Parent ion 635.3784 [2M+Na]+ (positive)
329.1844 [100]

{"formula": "C17H26N2O3", "fragments": "329.1844 C17H26N2NaO3+", "instrument": "Bruker timsTOF Pro 2", "collision_energy": "stepped 20/40/60 eV", "ccs": "263.2"}
